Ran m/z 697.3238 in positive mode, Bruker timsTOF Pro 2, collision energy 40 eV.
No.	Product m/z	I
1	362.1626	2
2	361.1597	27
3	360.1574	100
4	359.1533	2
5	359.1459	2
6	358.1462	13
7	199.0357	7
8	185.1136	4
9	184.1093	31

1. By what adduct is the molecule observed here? [2M+Na]+
2. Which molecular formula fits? C21H23NO3
3. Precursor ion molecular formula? C42H46N2NaO6+
4. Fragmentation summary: 360.1574 C21H23NNaO3+, 184.1093 C11H15NNa+
5. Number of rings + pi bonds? 11
6. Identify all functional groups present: carboxylic acid, amide, benzene ring
7. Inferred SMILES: Cc1cccc(CC2CN(C(=O)CC(C(=O)O)c3ccccc3)C2)c1
